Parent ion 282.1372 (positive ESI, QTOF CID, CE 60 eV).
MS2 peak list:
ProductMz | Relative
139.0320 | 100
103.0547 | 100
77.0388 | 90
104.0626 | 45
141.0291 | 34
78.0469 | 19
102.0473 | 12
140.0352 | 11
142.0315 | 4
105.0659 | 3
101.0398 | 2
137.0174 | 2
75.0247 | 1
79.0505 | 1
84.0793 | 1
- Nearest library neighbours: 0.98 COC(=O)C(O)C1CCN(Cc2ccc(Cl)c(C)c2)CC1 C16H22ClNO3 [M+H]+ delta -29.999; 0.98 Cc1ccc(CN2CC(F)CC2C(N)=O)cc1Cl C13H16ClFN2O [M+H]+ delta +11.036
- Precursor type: [M+H]+
- Formula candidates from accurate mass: C9H17F2N5O3 (-0.1 ppm), C11H23NO5S (+0.8 ppm), C14H20ClN3O (+1.5 ppm), C7H16F5N5O (+8.6 ppm); 20 CHNOPSFCl formulas within 10 ppm
- Molecular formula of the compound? C14H20ClN3O
- Formula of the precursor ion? C14H21ClN3O+
- Major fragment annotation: 139.0320 C8H8Cl+; 103.0547 C8H7+; 77.0388 C6H5+
- Marker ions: 77.0388 = phenyl
- Molecular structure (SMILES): C1CC(NCc2ccc(Cl)c(C)c2)CCN1C(N)=O
